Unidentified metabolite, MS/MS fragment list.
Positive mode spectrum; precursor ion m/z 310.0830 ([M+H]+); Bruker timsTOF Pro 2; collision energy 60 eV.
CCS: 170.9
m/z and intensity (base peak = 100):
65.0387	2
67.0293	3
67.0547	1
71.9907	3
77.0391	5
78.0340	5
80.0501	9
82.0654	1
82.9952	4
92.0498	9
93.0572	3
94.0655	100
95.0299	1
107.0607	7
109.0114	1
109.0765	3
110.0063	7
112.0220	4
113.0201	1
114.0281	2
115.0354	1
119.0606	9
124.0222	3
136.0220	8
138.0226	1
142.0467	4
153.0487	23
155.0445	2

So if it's [M+H]+, the molecule itself is 310.0830 - 1.0073 = 309.0757 Da.
Elemental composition C14H13F2N3OS (+3.2 ppm, RDBE 9), picked from 54 formulas within 10 ppm.
Fragment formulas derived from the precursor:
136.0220 C7H6NS+, loss of C7H8F2N2O
110.0063 C5H4NS+, loss of C9H10F2N2O
107.0607 C6H7N2+, loss of C8H7F2NOS
92.0498 C6H6N+, loss of C8H8F2N2OS
77.0391 C6H5+, loss of C8H9F2N3OS; phenyl
Putative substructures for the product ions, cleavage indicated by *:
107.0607 *c1nc(C)cc(C)n1
Everything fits N-(3,4-difluorophenyl)-2-[(4,6-dimethylpyrimidin-2-yl)sulfanyl]acetamide, C14H13F2N3OS, SMILES c1(NC(=O)CSc2nc(C)cc(C)n2)ccc(F)c(F)c1.
